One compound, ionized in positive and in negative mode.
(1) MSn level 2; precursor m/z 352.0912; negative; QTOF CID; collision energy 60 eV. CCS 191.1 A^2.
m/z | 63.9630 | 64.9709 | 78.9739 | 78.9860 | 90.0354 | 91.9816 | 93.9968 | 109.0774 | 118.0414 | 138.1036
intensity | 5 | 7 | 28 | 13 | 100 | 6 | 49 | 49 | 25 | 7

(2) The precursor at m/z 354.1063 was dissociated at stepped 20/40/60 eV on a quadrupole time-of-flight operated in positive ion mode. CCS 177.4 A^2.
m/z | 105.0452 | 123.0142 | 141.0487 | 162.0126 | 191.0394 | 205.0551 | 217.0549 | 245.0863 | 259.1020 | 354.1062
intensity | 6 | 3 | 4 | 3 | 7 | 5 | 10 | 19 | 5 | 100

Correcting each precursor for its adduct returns 353.0985 from 352.0912 as [M-H]-, 353.0990 from 354.1063 as [M+H]+.
{"formula": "C14H19N5O2S2", "fragments": "from the [M-H]- precursor, 109.0774 C6H9N2-, 93.9968 CH4NO2S-, 78.9860 CH3O2S-, 78.9739 HNO2S-, 64.9709 HO2S-", "smiles": "CS(=O)(=O)NCC1CCCN(c2nnc(-c3ccccn3)s2)C1"}
